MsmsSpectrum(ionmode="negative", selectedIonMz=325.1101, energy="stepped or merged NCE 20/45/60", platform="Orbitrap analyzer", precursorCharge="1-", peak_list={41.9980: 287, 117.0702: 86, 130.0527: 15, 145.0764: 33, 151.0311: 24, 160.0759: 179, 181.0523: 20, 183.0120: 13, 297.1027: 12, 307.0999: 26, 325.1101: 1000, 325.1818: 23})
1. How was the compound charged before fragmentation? [M-H]-
2. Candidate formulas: C14H19ClF4N2 (+0.3 ppm), C12H16ClFN8 (+1.0 ppm), C11H23ClN4O3S (-1.7 ppm), C20H22S2 (+3.3 ppm), C19H19ClN2O (-3.7 ppm); 30 CHNOPSFCl formulas within 5 ppm
3. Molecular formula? C19H19ClN2O
4. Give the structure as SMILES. CCC(=NNC(=O)C1CC1c1ccccc1)c1cccc(Cl)c1
